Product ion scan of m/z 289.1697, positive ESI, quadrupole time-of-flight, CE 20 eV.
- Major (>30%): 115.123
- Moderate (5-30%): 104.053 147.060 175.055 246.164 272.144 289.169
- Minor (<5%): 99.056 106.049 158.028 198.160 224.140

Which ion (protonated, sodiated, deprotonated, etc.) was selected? [M+H]+
Write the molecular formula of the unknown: C12H24N4O2S
Top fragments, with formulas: 246.164 C11H24N3OS+, 115.123 C6H15N2+, 104.053 C4H10NS+
SMILES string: CSCCC(NC(N)=O)C(=O)N1CCN(C)CC1C
